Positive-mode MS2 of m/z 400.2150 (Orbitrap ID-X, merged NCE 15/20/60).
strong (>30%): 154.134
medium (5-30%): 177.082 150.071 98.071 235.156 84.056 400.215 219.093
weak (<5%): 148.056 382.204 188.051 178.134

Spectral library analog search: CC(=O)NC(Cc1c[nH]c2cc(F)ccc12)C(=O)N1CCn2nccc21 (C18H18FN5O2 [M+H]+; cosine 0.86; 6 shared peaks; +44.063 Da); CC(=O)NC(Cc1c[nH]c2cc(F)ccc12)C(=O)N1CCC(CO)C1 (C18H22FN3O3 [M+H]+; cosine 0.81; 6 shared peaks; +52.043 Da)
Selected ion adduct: [M+H]+
Theoretical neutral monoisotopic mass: 399.2071
Formula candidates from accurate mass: C23H30ClN3O (0.0 ppm), C21H26FN5O2 (+1.7 ppm), C22H35Cl2NO (-4.6 ppm); 30 CHNOPSFCl formulas within 5 ppm
Candidate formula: C21H26FN5O2
Precursor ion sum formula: C21H27FN5O2+
What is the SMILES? CC(=O)NC(Cc1c[nH]c2cc(F)ccc12)C(=O)Nc1cc(CC(C)(C)C)[nH]n1
Molecule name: N-[3-(2,2-dimethylpropyl)-1H-pyrazol-5-yl]-2-acetamido-3-(6-fluoro-1H-indol-3-yl)propanamide
